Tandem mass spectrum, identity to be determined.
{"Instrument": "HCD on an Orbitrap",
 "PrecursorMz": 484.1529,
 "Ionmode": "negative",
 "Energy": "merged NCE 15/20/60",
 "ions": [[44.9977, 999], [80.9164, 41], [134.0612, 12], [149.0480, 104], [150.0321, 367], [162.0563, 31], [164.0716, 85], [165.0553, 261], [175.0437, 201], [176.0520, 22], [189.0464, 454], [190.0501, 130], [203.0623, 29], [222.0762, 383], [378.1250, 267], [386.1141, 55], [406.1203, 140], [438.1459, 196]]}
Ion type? [M+HCOO]-
m/z 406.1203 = C22H17FN3O4-
Neutral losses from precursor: CH2O2 (formic acid from the adduct) to 438.1459
Neutral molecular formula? C23H22FN3O5
How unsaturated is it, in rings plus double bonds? 14
Canonical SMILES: COc1cc(C(C)=O)ccc1OCC(=O)NCCn1nc(-c2ccc(F)cc2)ccc1=O
